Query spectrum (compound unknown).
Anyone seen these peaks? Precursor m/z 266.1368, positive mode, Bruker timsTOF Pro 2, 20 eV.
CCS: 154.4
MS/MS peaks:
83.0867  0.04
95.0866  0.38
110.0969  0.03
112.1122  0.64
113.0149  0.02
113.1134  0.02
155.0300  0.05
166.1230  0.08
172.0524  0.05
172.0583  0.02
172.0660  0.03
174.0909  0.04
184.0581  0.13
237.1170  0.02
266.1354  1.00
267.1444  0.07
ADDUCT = [M+H-H2O]+
FORMULA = C12H20F3NO3
SMILES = C1CN(C(=O)CCOCC(F)(F)F)CCCC1(C)O
